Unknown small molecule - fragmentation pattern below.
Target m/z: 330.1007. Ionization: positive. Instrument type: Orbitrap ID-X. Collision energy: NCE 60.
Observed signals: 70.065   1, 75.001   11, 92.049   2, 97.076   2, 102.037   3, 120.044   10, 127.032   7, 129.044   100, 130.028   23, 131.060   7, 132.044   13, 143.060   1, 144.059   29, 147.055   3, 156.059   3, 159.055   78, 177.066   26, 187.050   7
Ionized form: [M+H]+
Molecular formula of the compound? C15H15N5O2S
Structure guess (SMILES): CCCc1nnc(NC(=O)Cn2cnc3ccccc3c2=O)s1
